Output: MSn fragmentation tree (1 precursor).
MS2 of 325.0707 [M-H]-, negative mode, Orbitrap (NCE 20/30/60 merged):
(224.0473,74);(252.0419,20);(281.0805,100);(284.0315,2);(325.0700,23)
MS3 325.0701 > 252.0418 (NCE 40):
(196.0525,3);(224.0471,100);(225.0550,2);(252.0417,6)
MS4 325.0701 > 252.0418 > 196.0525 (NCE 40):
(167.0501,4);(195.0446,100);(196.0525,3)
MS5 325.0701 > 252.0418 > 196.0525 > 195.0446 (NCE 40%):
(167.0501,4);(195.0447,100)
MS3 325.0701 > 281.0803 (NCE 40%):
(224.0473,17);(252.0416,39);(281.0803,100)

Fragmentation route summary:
C18H13O6- -(C3H5O2)-> C15H8O4- -(C2O2)-> C13H8O2- -(H)-> C13H7O2-
C18H13O6- -(CO2)-> C17H13O4-
{"formula": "C18H14O6", "smiles": "CCCc1c(C(=O)O)cc2c(c1O)C(=O)c1c(O)cccc1C2=O"}
